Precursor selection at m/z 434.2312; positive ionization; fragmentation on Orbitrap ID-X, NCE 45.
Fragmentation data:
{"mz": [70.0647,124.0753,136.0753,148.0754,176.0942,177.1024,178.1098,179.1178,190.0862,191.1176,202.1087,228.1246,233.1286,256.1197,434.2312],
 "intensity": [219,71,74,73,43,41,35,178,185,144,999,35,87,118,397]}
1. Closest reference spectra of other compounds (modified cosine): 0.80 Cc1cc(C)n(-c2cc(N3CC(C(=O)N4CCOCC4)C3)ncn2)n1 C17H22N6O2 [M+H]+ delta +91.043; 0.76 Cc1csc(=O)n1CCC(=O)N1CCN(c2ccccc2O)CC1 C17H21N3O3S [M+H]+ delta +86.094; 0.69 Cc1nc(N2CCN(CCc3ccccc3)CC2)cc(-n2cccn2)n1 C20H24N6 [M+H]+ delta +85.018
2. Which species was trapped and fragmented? [M+H]+
3. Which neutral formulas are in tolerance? C19H36Cl2F3N3 (+0.2 ppm), C16H32F4N5O2P (+2.2 ppm), C23H27N7O2 (+3.0 ppm); 51 CHNOPSFCl formulas within 5 ppm
4. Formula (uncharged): C23H27N7O2
5. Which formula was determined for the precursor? C23H28N7O2+
6. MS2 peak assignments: 202.1087 C10H12N5+; 190.0862 C11H12NO2+; 70.0647 C4H8N+
7. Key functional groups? amide, phenol, aniline nitrogen, benzene ring, piperazine, pyrazole, pyrimidine
8. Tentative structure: c1(O)ccc(N2CCN(C(=O)C3CN(c4cc(-n5nc(C)cc5C)ncn4)C3)CC2)cc1
